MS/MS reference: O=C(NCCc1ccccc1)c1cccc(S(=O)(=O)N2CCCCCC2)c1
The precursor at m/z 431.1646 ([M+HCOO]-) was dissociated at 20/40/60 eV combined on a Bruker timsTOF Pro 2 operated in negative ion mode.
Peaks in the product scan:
m/z=162.060, height=46, assignment=C6H12NO2S-; m/z=238.091, height=7, assignment=C12H16NO2S-; m/z=385.161, height=100, assignment=C21H25N2O3S-
CCS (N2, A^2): 202.8
